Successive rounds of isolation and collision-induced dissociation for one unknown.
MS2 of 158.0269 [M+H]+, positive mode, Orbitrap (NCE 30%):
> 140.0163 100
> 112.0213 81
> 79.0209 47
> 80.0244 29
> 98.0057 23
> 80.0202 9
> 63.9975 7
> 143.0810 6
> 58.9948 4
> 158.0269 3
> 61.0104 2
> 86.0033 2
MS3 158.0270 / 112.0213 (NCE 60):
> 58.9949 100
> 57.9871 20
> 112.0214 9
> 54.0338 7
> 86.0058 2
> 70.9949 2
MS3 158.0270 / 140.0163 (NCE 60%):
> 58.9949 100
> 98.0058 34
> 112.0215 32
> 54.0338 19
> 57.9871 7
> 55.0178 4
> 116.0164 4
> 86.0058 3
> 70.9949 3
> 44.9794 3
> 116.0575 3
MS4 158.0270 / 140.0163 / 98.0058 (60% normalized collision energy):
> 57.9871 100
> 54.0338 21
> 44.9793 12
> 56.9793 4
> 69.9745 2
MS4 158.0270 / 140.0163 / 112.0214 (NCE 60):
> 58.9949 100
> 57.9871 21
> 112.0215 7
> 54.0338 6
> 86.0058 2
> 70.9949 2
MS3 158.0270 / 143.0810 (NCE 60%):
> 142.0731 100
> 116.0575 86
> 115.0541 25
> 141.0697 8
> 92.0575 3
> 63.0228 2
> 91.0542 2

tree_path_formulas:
C6H8NO2S+, minus CH2O2 gives C5H6NS+
C6H8NO2S+, minus H2O gives C6H6NOS+, minus C2H2O gives C4H4NS+
C6H8NO2S+, minus H2O gives C6H6NOS+, minus CO gives C5H6NS+
{"formula": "C6H7NO2S", "smiles": "O=C(O)CCc1nccs1", "name": "3-(2-Thiazolyl)propionic acid"}
